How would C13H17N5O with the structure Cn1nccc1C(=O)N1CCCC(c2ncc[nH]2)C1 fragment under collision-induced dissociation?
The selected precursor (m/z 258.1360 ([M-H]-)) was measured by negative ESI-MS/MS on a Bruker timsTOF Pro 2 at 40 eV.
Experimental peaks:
strong (>30%): 80.038 81.046 106.054 117.045 121.076 133.076 176.083 258.137
Ion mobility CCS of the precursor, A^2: 159.7
